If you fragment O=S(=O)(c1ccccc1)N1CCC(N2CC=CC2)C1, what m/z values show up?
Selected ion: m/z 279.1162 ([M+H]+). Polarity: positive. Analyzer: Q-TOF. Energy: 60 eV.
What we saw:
# 30-100%
77.0392 [C6H5+]
# 5-30%
68.0502 [C4H6N+] 80.0501 [C5H6N+] 92.0499 [C6H6N+] 93.0575 [C6H7N+] 94.0654 [C6H8N+]
# 0-5%
82.0656 [C5H8N+] 108.0813 [C7H10N+] 109.0761 [C6H9N2+]
